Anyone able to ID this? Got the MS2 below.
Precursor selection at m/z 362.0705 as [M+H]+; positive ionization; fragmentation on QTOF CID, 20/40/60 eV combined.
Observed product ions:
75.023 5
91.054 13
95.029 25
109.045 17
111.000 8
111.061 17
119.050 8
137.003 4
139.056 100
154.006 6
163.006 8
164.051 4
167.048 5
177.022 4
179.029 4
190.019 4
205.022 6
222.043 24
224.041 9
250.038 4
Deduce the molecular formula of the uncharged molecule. C17H13ClFN3O3
Which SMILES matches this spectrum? CC(Oc1ccc(F)cc1)C(=O)Nc1nonc1-c1ccc(Cl)cc1
